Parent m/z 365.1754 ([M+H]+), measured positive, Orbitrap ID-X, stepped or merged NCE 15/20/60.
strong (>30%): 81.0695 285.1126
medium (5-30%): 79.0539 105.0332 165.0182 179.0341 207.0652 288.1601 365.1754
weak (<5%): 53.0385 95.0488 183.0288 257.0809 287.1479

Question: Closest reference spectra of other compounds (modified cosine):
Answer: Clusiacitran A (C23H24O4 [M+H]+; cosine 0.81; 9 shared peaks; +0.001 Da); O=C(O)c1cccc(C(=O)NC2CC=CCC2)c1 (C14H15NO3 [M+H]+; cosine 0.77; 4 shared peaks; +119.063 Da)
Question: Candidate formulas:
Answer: C11H27F2N4O5P (-1.6 ppm), C23H24O4 (+1.8 ppm), C12H27ClF2N4O4 (-2.1 ppm), C15H25F5O4 (+2.3 ppm), C17H25N4O3P (+4.7 ppm); 34 CHNOPSFCl formulas within 5 ppm
Question: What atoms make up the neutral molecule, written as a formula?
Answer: C23H24O4
Question: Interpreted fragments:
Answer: 285.1126 C17H17O4+, 105.0332 C7H5O+, 81.0695 C6H9+
Question: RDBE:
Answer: 12
Question: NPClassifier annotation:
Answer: Polyketides / Phloroglucinols
Question: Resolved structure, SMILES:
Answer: CC12CCC3C1C(c1c(cc(O)c(C(=O)c4ccccc4)c1O)O2)C3(C)C
Question: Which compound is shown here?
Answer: Clusiacyclol A
Question: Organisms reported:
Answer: Clusia multiflora
